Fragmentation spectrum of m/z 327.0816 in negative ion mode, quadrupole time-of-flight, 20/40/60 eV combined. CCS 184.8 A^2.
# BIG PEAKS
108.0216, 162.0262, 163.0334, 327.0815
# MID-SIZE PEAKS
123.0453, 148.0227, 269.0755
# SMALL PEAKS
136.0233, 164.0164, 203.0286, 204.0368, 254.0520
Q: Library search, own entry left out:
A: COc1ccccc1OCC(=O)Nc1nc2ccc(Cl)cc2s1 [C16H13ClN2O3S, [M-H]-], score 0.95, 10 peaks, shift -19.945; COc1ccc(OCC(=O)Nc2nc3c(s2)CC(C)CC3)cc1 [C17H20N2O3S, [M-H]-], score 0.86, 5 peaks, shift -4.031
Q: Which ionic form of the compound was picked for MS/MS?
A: [M-H]-
Q: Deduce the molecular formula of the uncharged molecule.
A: C17H16N2O3S
Q: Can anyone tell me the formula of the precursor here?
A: C17H15N2O3S-
Q: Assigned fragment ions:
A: 163.0334 C8H7N2S-; 162.0262 C8H6N2S-; 148.0227 C8H6NS-; 123.0453 C7H7O2-; 108.0216 C6H4O2-
Q: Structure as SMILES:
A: COc1ccc(OCC(=O)Nc2nc3ccc(C)cc3s2)cc1
Q: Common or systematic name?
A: 2-(4-methoxyphenoxy)-N-(6-methyl-1,3-benzothiazol-2-yl)acetamide
